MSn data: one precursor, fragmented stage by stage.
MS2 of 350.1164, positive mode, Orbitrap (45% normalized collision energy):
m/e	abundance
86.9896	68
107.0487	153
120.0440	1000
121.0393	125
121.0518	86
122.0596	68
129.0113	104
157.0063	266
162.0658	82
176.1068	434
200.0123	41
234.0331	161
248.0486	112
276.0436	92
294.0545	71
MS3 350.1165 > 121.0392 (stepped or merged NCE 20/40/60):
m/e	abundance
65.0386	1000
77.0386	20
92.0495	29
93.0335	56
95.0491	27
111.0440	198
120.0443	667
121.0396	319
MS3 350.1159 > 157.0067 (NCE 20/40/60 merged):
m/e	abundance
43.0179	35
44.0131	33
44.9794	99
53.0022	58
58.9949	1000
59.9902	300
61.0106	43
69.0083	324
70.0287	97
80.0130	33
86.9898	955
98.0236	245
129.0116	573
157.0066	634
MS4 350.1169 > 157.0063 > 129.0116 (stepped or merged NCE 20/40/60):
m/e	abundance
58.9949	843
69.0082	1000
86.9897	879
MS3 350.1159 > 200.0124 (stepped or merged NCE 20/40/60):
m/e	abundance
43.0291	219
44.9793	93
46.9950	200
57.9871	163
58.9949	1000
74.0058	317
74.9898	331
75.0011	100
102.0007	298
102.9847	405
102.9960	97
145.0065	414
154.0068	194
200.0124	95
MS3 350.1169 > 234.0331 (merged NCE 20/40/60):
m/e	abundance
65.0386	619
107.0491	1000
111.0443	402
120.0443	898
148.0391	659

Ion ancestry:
C16H20N3O4S+ -(C11H15NO2)-> C5H5N2O2S+ -(CO)-> C4H5N2OS+
C16H20N3O4S+ -(C10H14O)-> C6H6N3O3S+
C16H20N3O4S+ -(C6H12O2)-> C10H8N3O2S+
Which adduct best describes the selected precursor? [M+H]+
Formula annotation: C16H19N3O4S
Proposed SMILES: CCCCOc1ccc(C=NNC2=NC(=O)C(CC(=O)O)S2)cc1
